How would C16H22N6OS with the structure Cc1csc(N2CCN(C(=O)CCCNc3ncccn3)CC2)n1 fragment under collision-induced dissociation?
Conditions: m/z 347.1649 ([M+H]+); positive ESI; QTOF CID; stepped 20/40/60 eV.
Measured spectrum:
-----
"252.117","100"
"164.083","99"
"347.166","89"
"167.065","86"
"184.091","39"
"168.062","27"
"141.049","19"
"96.057","14"
-----
Collision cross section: 186.8
